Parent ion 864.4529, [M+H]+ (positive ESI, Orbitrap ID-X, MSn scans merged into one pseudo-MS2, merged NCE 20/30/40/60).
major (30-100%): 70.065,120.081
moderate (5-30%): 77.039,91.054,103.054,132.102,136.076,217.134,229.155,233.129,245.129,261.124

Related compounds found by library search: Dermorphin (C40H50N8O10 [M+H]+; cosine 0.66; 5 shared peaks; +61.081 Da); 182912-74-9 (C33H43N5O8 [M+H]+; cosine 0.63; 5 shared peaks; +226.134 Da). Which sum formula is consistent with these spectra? C44H61N7O11. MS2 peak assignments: 136.076 C8H10NO+, 120.081 C8H10N+, 70.065 C4H8N+. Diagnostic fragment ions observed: 136.076 = tyrosine immonium, 120.081 = phenylalanine immonium, 91.054 = benzyl/tropylium, 77.039 = phenyl. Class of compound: Amino acids, peptides, and analogues. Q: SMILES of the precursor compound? CCC(C)C(NC(=O)C1CCCN1C(=O)C(CCC(=O)O)NC(=O)C(NC(=O)C(Cc1ccccc1)NC(=O)C1CCCN1C(=O)C(N)Cc1ccc(O)cc1)C(C)C)C(=O)O. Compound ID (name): H-Tyr-Pro-Phe-Val-Glu-Pro-Ile-OH.
